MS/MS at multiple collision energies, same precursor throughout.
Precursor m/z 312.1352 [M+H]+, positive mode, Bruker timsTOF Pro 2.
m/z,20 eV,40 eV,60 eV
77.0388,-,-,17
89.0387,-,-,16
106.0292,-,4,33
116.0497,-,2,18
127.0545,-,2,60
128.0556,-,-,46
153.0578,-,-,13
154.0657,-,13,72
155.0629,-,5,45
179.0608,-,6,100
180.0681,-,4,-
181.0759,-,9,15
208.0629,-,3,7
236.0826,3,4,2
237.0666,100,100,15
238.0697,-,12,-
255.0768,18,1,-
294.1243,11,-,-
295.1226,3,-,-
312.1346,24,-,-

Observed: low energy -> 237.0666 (C14H9N2O2+) base peak; high energy -> 179.0608 (C12H7N2+) base peak.
MS2 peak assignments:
294.1243 C17H16N3O2+; 237.0666 C14H9N2O2+; 181.0759 C12H9N2+; 179.0608 C12H7N2+; 155.0629 C10H7N2+; 77.0388 C6H5+
Proposed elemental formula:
C17H17N3O3
SMILES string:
CC(CO)NC(=O)c1cc(-c2ccco2)nn1-c1ccccc1
Proper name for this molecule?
3-(furan-2-yl)-N-[(2S)-1-hydroxypropan-2-yl]-1-phenyl-1H-pyrazole-5-carboxamide
